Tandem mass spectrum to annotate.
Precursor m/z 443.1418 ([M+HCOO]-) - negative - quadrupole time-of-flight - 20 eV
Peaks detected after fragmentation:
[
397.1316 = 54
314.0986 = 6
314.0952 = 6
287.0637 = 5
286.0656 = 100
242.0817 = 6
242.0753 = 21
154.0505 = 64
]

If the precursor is [M+HCOO]-, then M = 443.1418 - 44.9982 = 398.1436 Da.
Of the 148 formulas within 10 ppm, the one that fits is C20H22N4O3S (+5.9 ppm, RDBE 12).
Observed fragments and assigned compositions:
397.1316 C20H21N4O3S-, loss of formic acid from the adduct (CH2O2)
314.0986 C16H16N3O2S-, loss of C5H7NO3
286.0656 C14H12N3O2S-, loss of C7H11NO3
242.0753 C13H12N3S-, loss of C8H11NO5
154.0505 C7H8NO3-, loss of C14H15N3O2S
Annotation: C=CCNC(=O)C(C)OC(=O)c1cc(-c2cccs2)nc2c1cnn2C(C)C, C20H22N4O3S
